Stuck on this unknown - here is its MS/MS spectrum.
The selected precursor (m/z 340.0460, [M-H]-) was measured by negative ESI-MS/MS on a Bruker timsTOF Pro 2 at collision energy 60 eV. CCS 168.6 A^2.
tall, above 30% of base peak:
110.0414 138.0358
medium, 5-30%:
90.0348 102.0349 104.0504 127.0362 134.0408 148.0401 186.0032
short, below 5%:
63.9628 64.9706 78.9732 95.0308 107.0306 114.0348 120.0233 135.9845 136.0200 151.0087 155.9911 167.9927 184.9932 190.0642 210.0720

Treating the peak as [M-H]- leaves a neutral of 340.0460 + 1.0073 = 341.0533 Da.
Formula: C15H13F2NO4S, -0.2 ppm, RDBE 9 (one of 95 candidates at 10 ppm).
Reading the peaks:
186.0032 C7H5FNO2S-, loss of C8H7FO2
148.0401 C8H6NO2-, loss of C7H6F2O2S
127.0362 C7H5F2-, loss of C8H7NO4S
104.0504 C7H6N-, loss of C8H6F2O4S
102.0349 C7H4N-, loss of C8H8F2O4S
The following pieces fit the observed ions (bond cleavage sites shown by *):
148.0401 *NCc1cccc(C(=O)O)c1
127.0362 *Cc1c(F)cccc1F
104.0504 *NCc1cccc(*)c1
102.0349 *NCc1cccc(*)c1
Output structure O=C(O)c1cccc(CNS(=O)(=O)Cc2c(F)cccc2F)c1, formula C15H13F2NO4S.
